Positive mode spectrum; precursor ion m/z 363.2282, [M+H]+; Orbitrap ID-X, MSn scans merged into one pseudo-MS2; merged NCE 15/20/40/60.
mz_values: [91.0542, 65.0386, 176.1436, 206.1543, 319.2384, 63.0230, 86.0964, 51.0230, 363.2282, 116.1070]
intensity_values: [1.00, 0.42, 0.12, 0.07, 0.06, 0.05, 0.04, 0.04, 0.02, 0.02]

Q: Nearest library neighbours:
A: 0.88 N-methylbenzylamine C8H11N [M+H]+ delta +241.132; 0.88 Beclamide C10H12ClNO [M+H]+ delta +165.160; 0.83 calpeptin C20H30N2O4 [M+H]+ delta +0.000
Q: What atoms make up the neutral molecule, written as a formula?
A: C20H30N2O4
Q: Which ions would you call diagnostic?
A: 91.0542 = benzyl/tropylium, 86.0964 = leucine/isoleucine immonium
Q: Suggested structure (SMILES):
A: CCC(C)C(NC(=O)OCc1ccccc1)C(=O)NC(C=O)CC(C)C
Q: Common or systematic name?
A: Z-Ile-Leu-aldehyde
